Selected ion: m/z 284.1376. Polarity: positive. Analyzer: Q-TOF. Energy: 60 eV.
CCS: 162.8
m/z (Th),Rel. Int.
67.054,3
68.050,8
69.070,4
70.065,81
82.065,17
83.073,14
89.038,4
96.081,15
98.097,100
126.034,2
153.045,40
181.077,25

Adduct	[M+H]+
Neutral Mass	283.1296
Precursor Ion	C14H17F3N3+
Fragments	181.077 C12H9N2+, 98.097 C6H12N+, 70.065 C4H8N+
Formula	C14H16F3N3
Rdbe	7
Groups	tertiary amine; aniline nitrogen; nitrile; benzene ring; piperidine; trifluoromethyl
Smiles	CN1CCC(Nc2cc(C#N)ccc2C(F)(F)F)CC1
Name	3-[(1-methylpiperidin-4-yl)amino]-4-(trifluoromethyl)benzonitrile
